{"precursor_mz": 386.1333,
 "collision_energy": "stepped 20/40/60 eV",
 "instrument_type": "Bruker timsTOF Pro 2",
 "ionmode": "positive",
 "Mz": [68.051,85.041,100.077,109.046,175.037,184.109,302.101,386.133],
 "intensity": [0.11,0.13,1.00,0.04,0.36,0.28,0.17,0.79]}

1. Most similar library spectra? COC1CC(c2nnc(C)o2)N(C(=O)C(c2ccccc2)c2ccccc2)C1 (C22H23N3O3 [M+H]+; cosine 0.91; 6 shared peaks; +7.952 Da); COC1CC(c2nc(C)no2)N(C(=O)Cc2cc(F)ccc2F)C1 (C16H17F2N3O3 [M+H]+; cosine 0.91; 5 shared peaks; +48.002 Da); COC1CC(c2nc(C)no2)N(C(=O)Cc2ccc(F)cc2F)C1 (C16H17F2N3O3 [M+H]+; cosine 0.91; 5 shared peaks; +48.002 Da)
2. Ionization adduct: [M+H]+
3. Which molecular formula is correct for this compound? C17H18F3N3O4
4. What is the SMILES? COC1CC(c2nnc(C)o2)N(C(=O)Cc2ccc(OC(F)(F)F)cc2)C1
